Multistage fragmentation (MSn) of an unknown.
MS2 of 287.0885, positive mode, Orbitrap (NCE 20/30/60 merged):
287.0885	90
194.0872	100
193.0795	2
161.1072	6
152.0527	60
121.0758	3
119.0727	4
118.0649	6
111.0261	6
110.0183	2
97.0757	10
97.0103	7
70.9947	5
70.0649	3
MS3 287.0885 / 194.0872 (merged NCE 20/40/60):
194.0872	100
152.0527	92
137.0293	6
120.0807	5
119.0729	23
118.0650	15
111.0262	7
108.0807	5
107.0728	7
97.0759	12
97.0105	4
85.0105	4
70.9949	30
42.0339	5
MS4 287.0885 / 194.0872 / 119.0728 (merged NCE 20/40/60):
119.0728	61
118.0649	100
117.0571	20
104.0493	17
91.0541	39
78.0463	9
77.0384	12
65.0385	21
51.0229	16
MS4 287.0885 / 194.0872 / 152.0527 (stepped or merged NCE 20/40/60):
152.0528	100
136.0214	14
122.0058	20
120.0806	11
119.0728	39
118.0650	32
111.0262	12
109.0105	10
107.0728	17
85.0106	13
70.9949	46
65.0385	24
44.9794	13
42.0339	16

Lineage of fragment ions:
C12H19N2O2S2+, minus C2H5O2S gives C10H14N2S+, minus C2H4N gives C8H10NS+
{"adduct": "[M+H-H2O]+", "formula": "C12H20N2O3S2", "smiles": "CCS(=O)(=O)N1CCN(CC(O)c2cccs2)CC1"}
